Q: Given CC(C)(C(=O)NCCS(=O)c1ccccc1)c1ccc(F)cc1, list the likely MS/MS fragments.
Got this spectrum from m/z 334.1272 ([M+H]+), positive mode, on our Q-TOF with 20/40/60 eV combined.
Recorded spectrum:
major (30-100%): m/z 208.1147
moderate (5-30%): m/z 109.0459 / 137.0769
minor (0-5%): m/z 72.0459
CCS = 177.8
